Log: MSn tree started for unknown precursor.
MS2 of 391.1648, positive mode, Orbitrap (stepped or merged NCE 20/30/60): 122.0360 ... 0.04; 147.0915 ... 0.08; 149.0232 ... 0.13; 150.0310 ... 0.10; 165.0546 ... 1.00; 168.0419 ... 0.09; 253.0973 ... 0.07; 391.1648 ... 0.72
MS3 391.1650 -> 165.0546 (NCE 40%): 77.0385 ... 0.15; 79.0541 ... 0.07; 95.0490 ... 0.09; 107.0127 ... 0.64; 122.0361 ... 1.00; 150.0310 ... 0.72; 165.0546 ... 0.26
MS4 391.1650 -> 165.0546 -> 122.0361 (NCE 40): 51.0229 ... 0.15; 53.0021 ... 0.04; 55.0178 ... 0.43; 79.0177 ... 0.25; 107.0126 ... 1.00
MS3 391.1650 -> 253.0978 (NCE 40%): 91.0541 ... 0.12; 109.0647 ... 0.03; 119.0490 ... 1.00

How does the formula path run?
C23H23N2O4+ -(C14H14N2O)-> C9H9O3+ -(C2H3O)-> C7H6O2+
C23H23N2O4+ -(C8H10O2)-> C15H13N2O2+
- Precursor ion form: [M+H]+
- Based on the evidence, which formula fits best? C23H22N2O4
- Structure, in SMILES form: c1cc(OC)c(C(=O)Nc2cccc(NC(=O)c3ccccc3C)c2)c(OC)c1
- What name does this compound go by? 2,6-dimethoxy-N-{3-[(2-methylbenzoyl)amino]phenyl}benzamide
